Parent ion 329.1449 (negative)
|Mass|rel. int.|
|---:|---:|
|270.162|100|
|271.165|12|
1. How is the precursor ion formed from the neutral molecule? [M-H]-
2. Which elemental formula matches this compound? C17H22N4OS
3. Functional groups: urea, benzene ring, piperidine
4. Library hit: 4-[2-(4-methylphenyl)ethyl]-N-(1,3,4-thiadiazol-2-yl)piperidine-1-carboxamide
5. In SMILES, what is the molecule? c1(C)ccc(CCC2CCN(C(=O)Nc3nncs3)CC2)cc1
6. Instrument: Bruker timsTOF Pro 2
7. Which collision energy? 40 eV
8. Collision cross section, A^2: 192.6
